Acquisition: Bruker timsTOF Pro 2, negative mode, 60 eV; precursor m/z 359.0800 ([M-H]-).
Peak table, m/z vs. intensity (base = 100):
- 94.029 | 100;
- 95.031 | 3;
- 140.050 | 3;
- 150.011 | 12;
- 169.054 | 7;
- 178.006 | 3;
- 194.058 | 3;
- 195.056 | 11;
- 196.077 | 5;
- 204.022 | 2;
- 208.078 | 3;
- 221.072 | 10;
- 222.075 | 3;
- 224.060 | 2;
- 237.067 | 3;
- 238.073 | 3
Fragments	221.072 C14H9N2O-; 178.006 C9H5ClNO-; 94.029 C5H4NO-
Formula	C18H17ClN2O4
Smiles	CC(C(=O)O)N(C(=O)c1ccc(Oc2ccncc2)c(Cl)c1)C1CC1
